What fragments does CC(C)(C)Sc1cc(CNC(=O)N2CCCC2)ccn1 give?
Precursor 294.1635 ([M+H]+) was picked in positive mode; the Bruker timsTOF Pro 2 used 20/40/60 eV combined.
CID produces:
72.081 7
90.035 4
98.061 2
105.045 4
125.030 4
133.040 16
139.033 3
167.028 78
238.102 100
